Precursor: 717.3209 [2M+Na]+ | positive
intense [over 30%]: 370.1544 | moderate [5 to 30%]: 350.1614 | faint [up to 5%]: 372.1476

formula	C18H22FN3O3
instrument	Bruker timsTOF Pro 2
collision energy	stepped 20/40/60 eV
ccs	255.4
